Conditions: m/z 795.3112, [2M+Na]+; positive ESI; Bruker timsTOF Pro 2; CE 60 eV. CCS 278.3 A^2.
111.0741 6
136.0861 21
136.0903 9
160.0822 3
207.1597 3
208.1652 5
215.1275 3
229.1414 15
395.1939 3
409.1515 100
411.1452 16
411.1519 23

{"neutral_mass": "386.1622", "formula": "C19H23ClN6O", "fragments": "409.1515 C19H23ClN6NaO+; 136.0861 C7H10N3+", "groups": "tertiary amine; benzene ring; aryl chloride", "smiles": "CCCN(Cc1nnc(-c2ccccc2Cl)o1)Cc1nnc(C2CC2)n1C"}
